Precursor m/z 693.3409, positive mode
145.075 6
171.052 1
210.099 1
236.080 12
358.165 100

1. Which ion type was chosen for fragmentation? [2M+Na]+
2. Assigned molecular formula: C19H21N5O
3. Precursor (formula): C38H42N10NaO2+
4. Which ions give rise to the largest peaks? 358.165 C19H21N5NaO+, 236.080 C12H11N3NaO+, 145.075 C7H10N2Na+
5. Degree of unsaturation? 12
6. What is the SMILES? O=C(NCCc1ccccn1)NCCc1ccn(-c2ccccc2)n1
7. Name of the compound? 3-[2-(1-phenyl-1H-pyrazol-3-yl)ethyl]-1-[2-(pyridin-2-yl)ethyl]urea
8. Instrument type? Bruker timsTOF Pro 2
9. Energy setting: stepped 20/40/60 eV
10. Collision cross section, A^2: 260.6
